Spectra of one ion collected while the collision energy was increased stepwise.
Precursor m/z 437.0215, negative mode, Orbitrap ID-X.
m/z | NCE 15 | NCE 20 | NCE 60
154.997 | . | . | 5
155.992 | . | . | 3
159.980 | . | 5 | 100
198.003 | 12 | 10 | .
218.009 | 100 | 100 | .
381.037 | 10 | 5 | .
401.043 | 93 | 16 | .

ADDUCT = [M+Cl]-
FRAGMENTS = 401.043 C16H15F2N2O4S2-, 218.009 C8H6F2NO2S-, 198.003 C8H5FNO2S-
FORMULA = C16H16F2N2O4S2
SMILES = NC(=O)COc1c(F)cc(SCCNS(=O)(=O)c2ccccc2)cc1F
NAME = PEPA
